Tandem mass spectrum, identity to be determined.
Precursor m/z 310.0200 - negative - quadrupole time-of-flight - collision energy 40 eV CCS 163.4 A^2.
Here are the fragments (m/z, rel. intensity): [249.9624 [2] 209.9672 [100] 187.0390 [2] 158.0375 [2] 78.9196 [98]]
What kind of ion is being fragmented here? [M-H]-
From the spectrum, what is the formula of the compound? C12H14BrN3O2
SMILES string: CC(C)OCC(=O)Nc1cc(Br)c2cc[nH]c2n1
